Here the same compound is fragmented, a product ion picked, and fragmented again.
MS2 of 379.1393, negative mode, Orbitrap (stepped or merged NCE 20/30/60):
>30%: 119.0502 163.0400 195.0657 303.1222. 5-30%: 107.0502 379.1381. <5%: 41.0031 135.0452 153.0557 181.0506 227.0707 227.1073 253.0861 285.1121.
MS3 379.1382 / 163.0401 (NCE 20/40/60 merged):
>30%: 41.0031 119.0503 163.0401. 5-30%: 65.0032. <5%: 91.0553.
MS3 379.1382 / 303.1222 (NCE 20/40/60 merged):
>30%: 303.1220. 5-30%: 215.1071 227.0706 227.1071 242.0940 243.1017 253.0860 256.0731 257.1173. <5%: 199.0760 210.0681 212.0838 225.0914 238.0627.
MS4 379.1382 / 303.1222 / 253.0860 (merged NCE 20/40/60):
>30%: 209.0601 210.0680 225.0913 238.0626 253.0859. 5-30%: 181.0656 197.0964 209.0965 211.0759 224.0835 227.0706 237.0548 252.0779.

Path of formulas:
C19H23O8-, minus C10H16O5 gives C9H7O3-
C19H23O8-, minus C2H4O3 gives C17H19O5-, minus CH6O2 gives C16H13O3-
adduct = [M-H]-
formula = C19H24O8
smiles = COC(=O)c1c(C)cc(OC2=C(C)C(=O)C(O)C(C)(OC)C2O)c(C)c1O
